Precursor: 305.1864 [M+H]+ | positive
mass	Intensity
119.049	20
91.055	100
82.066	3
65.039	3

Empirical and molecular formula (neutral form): C17H24N2O3. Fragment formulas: 119.049 C8H7O+; 91.055 C7H7+; 65.039 C5H5+. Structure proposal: COC(C)C(=O)N1CCC(NC(=O)c2ccccc2C)CC1. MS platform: Bruker timsTOF Pro 2. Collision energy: 60 eV. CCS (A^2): 172.3.
